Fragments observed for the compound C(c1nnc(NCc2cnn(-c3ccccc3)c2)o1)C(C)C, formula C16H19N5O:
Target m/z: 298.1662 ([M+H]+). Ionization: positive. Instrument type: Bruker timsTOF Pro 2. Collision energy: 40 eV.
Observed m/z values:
- [157.0766] 100
- [130.0651] 17
- [128.0499] 15
- [117.0574] 7
- [77.0392] 5
- [104.0496] 5
- [156.0683] 5
- [142.0532] 4
- [103.0543] 4
- [140.0501] 3
- [155.0613] 3
